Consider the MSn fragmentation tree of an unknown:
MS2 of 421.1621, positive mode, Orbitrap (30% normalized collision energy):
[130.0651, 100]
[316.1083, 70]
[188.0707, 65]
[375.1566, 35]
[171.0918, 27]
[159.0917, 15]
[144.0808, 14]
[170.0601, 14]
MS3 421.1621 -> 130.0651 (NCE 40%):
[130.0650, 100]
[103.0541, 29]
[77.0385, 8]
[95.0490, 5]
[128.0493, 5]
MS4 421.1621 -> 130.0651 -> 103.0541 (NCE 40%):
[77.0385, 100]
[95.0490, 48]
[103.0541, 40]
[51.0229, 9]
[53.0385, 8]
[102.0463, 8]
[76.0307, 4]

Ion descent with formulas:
C21H21N6O4+ -(C12H13N5O4)-> C9H8N+ -(CHN)-> C8H7+
Question: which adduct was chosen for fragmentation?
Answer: [M+H]+
Question: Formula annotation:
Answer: C21H20N6O4
Question: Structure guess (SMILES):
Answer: Cn1nnc(-c2ccc(OCC(=O)NC(Cc3c[nH]c4ccccc34)C(=O)O)cc2)n1
